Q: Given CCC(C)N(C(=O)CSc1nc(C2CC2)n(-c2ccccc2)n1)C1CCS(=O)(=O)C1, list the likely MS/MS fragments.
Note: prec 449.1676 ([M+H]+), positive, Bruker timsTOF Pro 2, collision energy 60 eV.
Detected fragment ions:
91.0542;21
119.0607;36
131.0609;17
134.0190;23
135.0266;20
136.0221;20
144.0812;21
148.0217;22
161.0174;10
163.0329;42
171.0924;9
202.0439;32
216.0596;17
217.0659;10
230.0753;100
258.0691;16
CCS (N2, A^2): 209.5
